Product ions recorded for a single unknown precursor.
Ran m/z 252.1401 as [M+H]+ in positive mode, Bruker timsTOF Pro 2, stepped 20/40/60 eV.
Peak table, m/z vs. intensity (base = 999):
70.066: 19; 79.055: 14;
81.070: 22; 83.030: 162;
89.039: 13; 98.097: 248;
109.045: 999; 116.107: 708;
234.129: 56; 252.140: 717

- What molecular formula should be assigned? C14H18FNO2
- What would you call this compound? 2-(3-fluorophenyl)-1-[3-(hydroxymethyl)piperidin-1-yl]ethan-1-one
- Proposed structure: O=C(Cc1cccc(F)c1)N1CCCC(CO)C1
